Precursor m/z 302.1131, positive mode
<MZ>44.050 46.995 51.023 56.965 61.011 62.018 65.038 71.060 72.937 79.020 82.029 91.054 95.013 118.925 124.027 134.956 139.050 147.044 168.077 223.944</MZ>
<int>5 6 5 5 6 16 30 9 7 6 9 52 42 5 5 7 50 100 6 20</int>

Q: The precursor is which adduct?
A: [M+H]+
Q: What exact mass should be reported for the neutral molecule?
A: 301.1063
Q: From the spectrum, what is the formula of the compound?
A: C15H15N3O4
Q: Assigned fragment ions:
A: 147.044 C9H7O2+, 139.050 C6H7N2O2+, 91.054 C7H7+
Q: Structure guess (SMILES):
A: COc1nn(C)cc1C(=O)NCc1ccc(-c2ccco2)o1
Q: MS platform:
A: Orbitrap ID-X, MSn scans merged into one pseudo-MS2
Q: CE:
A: stepped or merged NCE 15/20/40/60
